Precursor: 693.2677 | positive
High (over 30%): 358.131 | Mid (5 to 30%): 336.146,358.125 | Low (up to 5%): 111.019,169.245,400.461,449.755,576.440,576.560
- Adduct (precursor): [2M+Na]+
- Molecular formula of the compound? C18H17N5O2
- Resolved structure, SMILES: c1cnc(N2CCCC2c2nc(-c3ccc4c(c3)CCO4)no2)nc1
- Which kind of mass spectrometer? Bruker timsTOF Pro 2
- Collision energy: 20 eV
- CCS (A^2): 244.1
